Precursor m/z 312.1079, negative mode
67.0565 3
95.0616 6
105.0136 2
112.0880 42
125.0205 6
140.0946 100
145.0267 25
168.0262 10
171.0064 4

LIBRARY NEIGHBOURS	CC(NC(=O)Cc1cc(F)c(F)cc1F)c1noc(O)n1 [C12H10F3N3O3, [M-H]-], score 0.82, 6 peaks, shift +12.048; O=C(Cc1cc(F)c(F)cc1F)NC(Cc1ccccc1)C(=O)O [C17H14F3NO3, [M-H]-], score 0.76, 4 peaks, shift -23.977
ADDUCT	[M-H]-
NEUTRAL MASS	313.1150
CANDIDATE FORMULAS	C13H14F3N5O (+0.4 ppm), C15H23NO2S2 (-5.9 ppm), C15H15N5O3 (-7.4 ppm), C9H19N3O9 (+9.7 ppm), C11H16FN7OS (+9.8 ppm); 39 CHNOPSFCl formulas within 10 ppm
FORMULA	C13H14F3N5O
FRAGMENTS	171.0064 C8H2F3O-, 168.0262 C8H4F2NO-, 145.0267 C7H4F3-, 140.0946 C5H10N5-, 125.0205 C7H3F2-
NAME	N-[1-(1H-1,2,3,4-tetrazol-5-yl)butyl]-2-(2,4,5-trifluorophenyl)acetamide
SMILES	c1(C(CCC)NC(=O)Cc2cc(F)c(F)cc2F)nnn[nH]1
INSTRUMENT	Bruker timsTOF Pro 2
COLLISION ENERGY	40 eV
CCS	172.8
